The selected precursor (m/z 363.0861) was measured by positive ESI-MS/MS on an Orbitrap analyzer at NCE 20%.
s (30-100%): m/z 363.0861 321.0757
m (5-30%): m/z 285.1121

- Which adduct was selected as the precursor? [M+H-2H2O]+
- Best-fit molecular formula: C21H18O8
- Class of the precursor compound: Benzenoids / Naphthacenes
- Which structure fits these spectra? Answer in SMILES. c12cccc(OC)c1C(=O)c1c(O)c3c(c(O)c1C2=O)CC(O)(C(C)=O)CC3O
- Assigned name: Daunomycinone
- Known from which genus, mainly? Streptomyces
